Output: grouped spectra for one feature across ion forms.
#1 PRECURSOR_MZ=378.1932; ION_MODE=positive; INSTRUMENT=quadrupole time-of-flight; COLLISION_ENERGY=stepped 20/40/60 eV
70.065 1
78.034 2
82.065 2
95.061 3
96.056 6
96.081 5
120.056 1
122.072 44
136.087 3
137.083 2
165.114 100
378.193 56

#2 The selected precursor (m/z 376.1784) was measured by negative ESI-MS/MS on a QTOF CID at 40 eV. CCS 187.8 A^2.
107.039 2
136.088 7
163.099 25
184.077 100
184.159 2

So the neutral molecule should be 377.1859 from 378.1932 as [M+H]+, 377.1857 from 376.1784 as [M-H]-.
formula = C21H23N5O2
fragments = from the [M+H]+ precursor, 165.114 C8H13N4+, 136.087 C7H10N3+, 122.072 C6H8N3+, 96.081 C6H10N+, 96.056 C4H6N3+
smiles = O=C(CN1CCCC(c2nnc[nH]2)C1)Nc1ccccc1Oc1ccccc1
name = N-(2-phenoxyphenyl)-2-[3-(4H-1,2,4-triazol-3-yl)piperidin-1-yl]acetamide
